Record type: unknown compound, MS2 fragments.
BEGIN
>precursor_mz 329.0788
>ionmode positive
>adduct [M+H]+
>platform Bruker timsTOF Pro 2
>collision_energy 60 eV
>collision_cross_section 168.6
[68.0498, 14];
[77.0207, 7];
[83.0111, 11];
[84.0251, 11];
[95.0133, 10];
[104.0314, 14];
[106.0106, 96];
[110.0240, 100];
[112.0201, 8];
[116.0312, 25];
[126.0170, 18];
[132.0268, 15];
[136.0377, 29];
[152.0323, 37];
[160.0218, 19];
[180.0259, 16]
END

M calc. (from [M+H]+): 329.0788 - 1.0073 = 328.0715 Da
Elemental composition C11H15F3N2O4S (+3.2 ppm, RDBE 4), picked from 94 formulas within 10 ppm.
Key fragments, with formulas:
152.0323 C5H5F3NO+, loss of C6H11NO3S
136.0377 C5H5F3N+, loss of C6H11NO4S
126.0170 C3H3F3NO+, loss of C8H13NO3S
106.0106 C3H2F2NO+, loss of C8H14FNO3S
104.0314 C4H4F2N+, loss of C7H12FNO4S
83.0111 C2H2F3+, loss of C9H14N2O4S
68.0498 C4H6N+, loss of C7H10F3NO4S
Verdict: 5-(methylsulfamoyl)-N-propyl-N-(2,2,2-trifluoroethyl)furan-2-carboxamide, formula C11H15F3N2O4S, SMILES CCCN(CC(F)(F)F)C(=O)c1ccc(S(=O)(=O)NC)o1.
